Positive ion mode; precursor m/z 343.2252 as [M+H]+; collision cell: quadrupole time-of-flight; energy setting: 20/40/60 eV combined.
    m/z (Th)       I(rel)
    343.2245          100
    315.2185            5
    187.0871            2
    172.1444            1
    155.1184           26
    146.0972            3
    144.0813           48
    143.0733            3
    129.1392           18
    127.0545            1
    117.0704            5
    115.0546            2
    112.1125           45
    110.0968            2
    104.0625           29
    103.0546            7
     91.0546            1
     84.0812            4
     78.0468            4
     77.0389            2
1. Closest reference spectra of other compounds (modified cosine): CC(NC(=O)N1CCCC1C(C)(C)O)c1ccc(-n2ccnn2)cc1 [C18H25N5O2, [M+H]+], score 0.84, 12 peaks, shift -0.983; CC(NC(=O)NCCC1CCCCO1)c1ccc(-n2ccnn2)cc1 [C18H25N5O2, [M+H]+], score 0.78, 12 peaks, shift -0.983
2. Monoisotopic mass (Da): 342.2168
3. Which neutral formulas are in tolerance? C17H30F4O2 (-0.8 ppm), C18H26N6O (+3.3 ppm), C12H28F2N6O3 (-3.4 ppm), C14H31FN2O6 (+3.8 ppm); 25 CHNOPSFCl formulas within 10 ppm
4. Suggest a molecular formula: C18H26N6O
5. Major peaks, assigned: 155.1184 C8H15N2O+; 129.1392 C7H17N2+; 112.1125 C7H14N+; 104.0625 C8H8+; 103.0546 C8H7+
6. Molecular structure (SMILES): CCN1CCC(NC(=O)NC(C)c2ccc(-n3ccnn3)cc2)CC1
7. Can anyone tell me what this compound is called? 3-(1-ethylpiperidin-4-yl)-1-{1-[4-(1H-1,2,3-triazol-1-yl)phenyl]ethyl}urea
